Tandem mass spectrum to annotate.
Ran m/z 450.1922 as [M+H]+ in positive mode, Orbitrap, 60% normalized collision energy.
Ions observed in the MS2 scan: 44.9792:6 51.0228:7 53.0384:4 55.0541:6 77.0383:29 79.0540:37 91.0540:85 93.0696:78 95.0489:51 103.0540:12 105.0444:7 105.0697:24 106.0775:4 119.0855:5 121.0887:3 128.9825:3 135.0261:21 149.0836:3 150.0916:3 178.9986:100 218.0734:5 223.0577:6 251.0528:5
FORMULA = C27H31NOS2
SMILES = CCN(CC=CC#CC(C)(C)C)Cc1cccc(OCc2cc(-c3ccsc3)cs2)c1
